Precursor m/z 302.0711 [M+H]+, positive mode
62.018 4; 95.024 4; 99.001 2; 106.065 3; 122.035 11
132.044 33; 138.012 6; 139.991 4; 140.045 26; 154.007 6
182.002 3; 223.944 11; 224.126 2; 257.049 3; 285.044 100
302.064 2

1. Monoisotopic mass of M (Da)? 301.0633
2. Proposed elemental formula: C13H11N5O2S
3. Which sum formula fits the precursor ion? C13H12N5O2S+
4. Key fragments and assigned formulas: 285.044 C13H9N4O2S+
5. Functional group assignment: amide, thioether, benzene ring, pyrazole, pyrimidine
6. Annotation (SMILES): NC(=O)CSc1nc2[nH]ncc2c(=O)n1-c1ccccc1
7. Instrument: Orbitrap ID-X
8. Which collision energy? merged NCE 15/20/60
